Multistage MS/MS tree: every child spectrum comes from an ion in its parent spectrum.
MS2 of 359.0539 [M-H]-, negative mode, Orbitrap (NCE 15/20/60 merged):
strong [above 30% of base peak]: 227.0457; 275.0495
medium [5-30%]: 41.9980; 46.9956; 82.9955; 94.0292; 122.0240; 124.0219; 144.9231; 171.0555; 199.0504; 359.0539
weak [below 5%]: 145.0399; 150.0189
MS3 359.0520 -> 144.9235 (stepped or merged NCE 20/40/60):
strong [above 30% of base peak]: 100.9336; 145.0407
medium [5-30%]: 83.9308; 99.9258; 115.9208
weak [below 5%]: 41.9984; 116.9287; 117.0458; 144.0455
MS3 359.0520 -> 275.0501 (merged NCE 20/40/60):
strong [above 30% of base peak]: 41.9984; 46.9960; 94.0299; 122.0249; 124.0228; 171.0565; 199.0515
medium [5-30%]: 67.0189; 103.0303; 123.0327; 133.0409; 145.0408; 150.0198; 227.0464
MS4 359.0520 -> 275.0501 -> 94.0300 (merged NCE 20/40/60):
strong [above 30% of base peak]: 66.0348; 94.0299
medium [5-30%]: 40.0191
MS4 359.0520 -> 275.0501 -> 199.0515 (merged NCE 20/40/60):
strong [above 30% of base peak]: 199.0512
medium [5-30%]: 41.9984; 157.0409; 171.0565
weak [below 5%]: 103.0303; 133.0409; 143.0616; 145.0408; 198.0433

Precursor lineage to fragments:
C17H15N2O3S2- -(C4H4S)-> C13H11N2O3S- -(C8H7NO2S)-> C5H4NO-
C17H15N2O3S2- -(C4H4S)-> C13H11N2O3S- -(C2H4OS)-> C11H7N2O2-
FORMULA: C17H16N2O3S2
SMILES: CSc1ncccc1C(=O)NCC(O)(c1ccoc1)c1cccs1
